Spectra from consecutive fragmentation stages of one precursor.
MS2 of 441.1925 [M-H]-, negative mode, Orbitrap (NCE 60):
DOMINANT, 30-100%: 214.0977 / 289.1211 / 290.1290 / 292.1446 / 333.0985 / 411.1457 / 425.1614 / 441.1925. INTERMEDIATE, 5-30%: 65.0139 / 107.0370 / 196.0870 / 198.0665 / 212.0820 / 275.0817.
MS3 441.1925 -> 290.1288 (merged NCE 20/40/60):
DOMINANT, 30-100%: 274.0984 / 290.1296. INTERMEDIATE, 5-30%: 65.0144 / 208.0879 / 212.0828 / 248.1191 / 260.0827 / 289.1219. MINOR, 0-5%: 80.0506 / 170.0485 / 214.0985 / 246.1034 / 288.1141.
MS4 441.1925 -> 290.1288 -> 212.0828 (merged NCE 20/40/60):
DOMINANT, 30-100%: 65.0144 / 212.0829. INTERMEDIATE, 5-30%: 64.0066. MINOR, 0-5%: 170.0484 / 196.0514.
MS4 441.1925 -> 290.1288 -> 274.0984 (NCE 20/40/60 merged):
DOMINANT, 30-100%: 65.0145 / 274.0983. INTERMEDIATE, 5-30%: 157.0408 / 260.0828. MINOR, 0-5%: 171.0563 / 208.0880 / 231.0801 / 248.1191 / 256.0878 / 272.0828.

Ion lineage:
C26H25N4O3- -(C8H9NO2)-> C18H16N3O- -(C6H6)-> C12H10N3O-
C26H25N4O3- -(C8H9NO2)-> C18H16N3O- -(CH4)-> C17H12N3O-
formula: C26H26N4O3
smiles: COc1cccc(NC(=O)c2cnn3c2NC2=C(C(=O)CC(C)(C)C2)C3c2ccccc2)c1
